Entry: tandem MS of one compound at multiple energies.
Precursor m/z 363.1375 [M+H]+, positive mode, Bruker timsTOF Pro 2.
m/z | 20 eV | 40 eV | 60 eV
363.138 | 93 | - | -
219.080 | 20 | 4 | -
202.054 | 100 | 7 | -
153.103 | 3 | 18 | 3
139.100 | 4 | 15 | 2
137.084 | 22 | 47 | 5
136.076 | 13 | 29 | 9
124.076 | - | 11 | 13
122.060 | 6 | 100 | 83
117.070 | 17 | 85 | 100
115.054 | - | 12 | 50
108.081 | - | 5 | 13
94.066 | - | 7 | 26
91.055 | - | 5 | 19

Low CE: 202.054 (C8H12NO3S+) most intense. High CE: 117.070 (C9H9+) most intense.
- Empirical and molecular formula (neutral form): C18H22N2O4S
- Structure, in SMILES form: CNC(=O)C1CCS(=O)(=O)C12CN(C(=O)C1Cc3ccccc3C1)C2
